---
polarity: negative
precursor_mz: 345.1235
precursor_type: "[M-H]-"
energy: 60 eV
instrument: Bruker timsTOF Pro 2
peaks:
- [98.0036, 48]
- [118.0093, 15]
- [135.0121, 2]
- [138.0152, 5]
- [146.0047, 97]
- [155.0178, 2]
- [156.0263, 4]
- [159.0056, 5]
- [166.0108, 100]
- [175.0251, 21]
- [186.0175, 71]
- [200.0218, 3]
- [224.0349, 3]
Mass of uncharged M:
346.1304
Based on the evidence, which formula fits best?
C16H18F4N2O2
Interpreted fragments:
186.0175 C8H3F3NO-, 166.0108 C8H2F2NO-, 138.0152 C7H2F2N-, 118.0093 C7HFN-
Give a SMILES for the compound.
CC(C)C(=O)N1CCCC1C(=O)Nc1cc(C(F)(F)F)ccc1F
